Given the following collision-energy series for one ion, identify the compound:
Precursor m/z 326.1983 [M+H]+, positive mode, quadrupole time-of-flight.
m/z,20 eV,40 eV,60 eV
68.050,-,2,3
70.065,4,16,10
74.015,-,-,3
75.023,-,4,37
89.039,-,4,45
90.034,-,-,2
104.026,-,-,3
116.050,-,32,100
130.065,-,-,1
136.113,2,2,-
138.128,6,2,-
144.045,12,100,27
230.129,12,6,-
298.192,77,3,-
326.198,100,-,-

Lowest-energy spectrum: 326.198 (C18H24N5O+) on top. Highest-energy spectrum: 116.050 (C8H6N+) on top.
fragments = 144.045 C9H6NO+; 116.050 C8H6N+; 89.039 C7H5+; 75.023 C6H3+; 70.065 C4H8N+
formula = C18H23N5O
smiles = O=C(NC1CCN(C2CCCC2)C1)c1cccc(-n2ccnn2)c1
